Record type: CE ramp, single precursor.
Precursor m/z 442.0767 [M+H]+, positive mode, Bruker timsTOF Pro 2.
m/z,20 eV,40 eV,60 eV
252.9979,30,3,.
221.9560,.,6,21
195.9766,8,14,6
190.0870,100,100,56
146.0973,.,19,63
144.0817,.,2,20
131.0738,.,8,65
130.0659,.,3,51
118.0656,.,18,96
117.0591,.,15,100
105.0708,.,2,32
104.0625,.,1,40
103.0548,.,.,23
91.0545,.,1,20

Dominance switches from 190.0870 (C11H12NO2+) to 117.0591 (C8H7N+) across the collision energy range.
fragments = 252.9979 C10H10BrN2O+, 221.9560 C9H5BrNO+, 195.9766 C8H7BrN+, 190.0870 C11H12NO2+, 146.0973 C10H12N+, 144.0817 C10H10N+, 131.0738 C9H9N+, 130.0659 C9H8N+
formula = C21H20BrN3O3
smiles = CC(c1cccc(N2CCOC2=O)c1)N(C)C(=O)c1cc2cc(Br)ccc2[nH]1
